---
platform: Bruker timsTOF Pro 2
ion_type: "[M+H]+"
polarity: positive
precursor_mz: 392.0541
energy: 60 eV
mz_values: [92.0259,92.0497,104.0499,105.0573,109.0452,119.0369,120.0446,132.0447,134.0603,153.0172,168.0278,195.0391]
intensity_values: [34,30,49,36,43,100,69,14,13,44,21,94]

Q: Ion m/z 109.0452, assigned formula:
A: C7H6F+
Q: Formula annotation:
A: C17H14FN3O3S2
Q: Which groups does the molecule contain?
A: amide, aniline nitrogen, sulfonamide, benzene ring, thiazole, aryl fluoride
Q: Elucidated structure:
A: CS(=O)(=O)Nc1ccccc1C(=O)Nc1nc(-c2cccc(F)c2)cs1
Q: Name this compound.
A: N-[4-(3-fluorophenyl)-1,3-thiazol-2-yl]-2-methanesulfonamidobenzamide
